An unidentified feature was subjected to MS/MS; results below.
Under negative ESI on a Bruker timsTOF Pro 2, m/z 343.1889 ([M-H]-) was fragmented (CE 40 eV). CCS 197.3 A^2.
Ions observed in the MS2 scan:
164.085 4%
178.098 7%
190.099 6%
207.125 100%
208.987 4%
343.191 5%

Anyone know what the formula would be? C17H24N6O2
Substructures: amide; pyrrolidine; pyrazole; pyrimidine
Library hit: 2-(dimethylamino)-6-{1-[5-(propan-2-yl)-1H-pyrazole-4-carbonyl]pyrrolidin-3-yl}pyrimidin-4-ol
Proposed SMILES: CC(C)c1[nH]ncc1C(=O)N1CCC(c2cc(O)nc(N(C)C)n2)C1
